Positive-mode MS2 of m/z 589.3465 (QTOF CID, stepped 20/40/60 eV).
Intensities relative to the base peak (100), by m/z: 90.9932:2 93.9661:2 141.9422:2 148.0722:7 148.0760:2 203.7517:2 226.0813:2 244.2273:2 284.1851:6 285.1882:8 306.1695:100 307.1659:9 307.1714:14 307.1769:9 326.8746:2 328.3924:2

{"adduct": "[2M+Na]+", "neutral_mass": "283.1784", "precursor_ion": "C30H50N2NaO8+", "fragments": "148.0722 C7H11NNaO+", "formula": "C15H25NO4", "rdbe": "4", "groups": "carboxylic acid, amide", "smiles": "CC(CN(C(=O)C1C(C)OC(C)C1C)C1CC1)C(=O)O", "name": "3-[N-cyclopropyl-1-(2,4,5-trimethyloxolan-3-yl)formamido]-2-methylpropanoic acid"}
